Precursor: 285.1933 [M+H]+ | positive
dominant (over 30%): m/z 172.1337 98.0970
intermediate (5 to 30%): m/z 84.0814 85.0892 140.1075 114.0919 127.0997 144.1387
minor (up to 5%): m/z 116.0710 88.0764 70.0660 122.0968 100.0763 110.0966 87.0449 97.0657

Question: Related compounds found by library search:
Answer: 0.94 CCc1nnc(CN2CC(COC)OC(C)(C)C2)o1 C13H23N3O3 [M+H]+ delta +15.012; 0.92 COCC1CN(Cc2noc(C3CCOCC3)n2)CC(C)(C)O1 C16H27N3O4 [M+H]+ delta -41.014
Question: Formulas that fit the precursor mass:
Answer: C13H24N4O3 (+4.2 ppm), C11H21FN8 (-4.6 ppm), C11H26F2N4S (+4.9 ppm); 8 CHNOPSFCl formulas within 10 ppm
Question: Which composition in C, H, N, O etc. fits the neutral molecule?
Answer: C13H24N4O3
Question: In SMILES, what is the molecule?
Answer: COCC1CN(Cc2nc(N(C)C)no2)CC(C)(C)O1
Question: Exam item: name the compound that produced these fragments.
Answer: 5-{[6-(methoxymethyl)-2,2-dimethylmorpholin-4-yl]methyl}-N,N-dimethyl-1,2,4-oxadiazol-3-amine
Question: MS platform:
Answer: Bruker timsTOF Pro 2
Question: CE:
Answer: 40 eV
Question: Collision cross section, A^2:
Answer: 165.7
